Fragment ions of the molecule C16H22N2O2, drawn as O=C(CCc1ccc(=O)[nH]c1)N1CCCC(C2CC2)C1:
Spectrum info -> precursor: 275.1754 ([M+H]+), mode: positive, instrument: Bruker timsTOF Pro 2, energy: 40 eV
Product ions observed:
MAJOR (>30%): [108.0447 [C6H6NO+],150.0555 [C8H8NO2+]]
MODERATE (5-30%): [80.0502 [C5H6N+],84.0810 [C5H10N+],95.0857 [C7H11+],122.0604 [C7H8NO+],126.1279 [C8H16N+],132.0441 [C8H6NO+]]
MINOR (<5%): [67.0545 [C5H7+],70.0652 [C4H8N+],81.0704 [C6H9+],94.0656 [C6H8N+],98.0965 [C6H12N+],104.0500 [C7H6N+],110.0601 [C6H8NO+],124.1125 [C8H14N+]]
CCS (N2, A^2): 174.3
